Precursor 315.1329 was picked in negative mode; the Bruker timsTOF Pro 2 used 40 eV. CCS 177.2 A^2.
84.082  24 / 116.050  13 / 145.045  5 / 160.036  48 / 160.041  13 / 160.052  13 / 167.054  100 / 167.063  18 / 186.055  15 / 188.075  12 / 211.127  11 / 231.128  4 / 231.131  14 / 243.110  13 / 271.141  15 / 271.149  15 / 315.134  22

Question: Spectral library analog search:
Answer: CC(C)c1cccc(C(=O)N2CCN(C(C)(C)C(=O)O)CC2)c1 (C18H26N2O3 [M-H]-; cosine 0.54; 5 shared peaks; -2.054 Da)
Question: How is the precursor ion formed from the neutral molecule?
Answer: [M-H]-
Question: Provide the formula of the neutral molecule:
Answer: C15H19F3N2O2
Question: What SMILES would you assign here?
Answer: CCC(C(=O)O)N1CCN(c2ccc(C(F)(F)F)cc2)CC1
Question: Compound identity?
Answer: 2-{4-[4-(trifluoromethyl)phenyl]piperazin-1-yl}butanoic acid
